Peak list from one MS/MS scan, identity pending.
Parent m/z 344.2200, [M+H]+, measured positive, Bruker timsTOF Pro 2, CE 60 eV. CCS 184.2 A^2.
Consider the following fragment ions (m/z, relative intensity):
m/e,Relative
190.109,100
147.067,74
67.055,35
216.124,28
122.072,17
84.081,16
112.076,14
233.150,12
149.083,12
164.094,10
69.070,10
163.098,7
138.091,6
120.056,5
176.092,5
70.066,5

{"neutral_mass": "343.2121", "precursor_ion": "C17H26N7O+", "formula": "C17H25N7O", "smiles": "n1(C)ncc2c(N3CCN(C(=O)C4CCC(N)C4)CC3)nc(C)nc21", "name": "3-(4-{1,6-dimethyl-1H-pyrazolo[3,4-d]pyrimidin-4-yl}piperazine-1-carbonyl)cyclopentan-1-amine"}
